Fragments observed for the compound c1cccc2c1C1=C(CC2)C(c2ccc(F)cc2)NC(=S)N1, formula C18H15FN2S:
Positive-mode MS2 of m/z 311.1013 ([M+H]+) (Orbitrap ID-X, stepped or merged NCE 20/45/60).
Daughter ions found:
311.1015 = 100 <C18H16FN2S+> | 252.1183 = 65 <C17H15FN+> | 109.0445 = 58 <C7H6F+> | 143.0727 = 11 <C10H9N+> | 235.0917 = 8 <C17H12F+> | 215.0856 = 7 <C17H11+> | 232.1121 = 7 <C17H14N+> | 220.0684 = 5 <C16H9F+> | 129.0696 = 4 <C10H9+> | 269.0796 = 3 | 277.1137 = 3 | 59.9900 = 2 <CH2NS+> | 57.0697 = 2 <C4H9+> | 156.0805 = 2 <C11H10N+> | 116.0492 = 2 <C8H6N+>
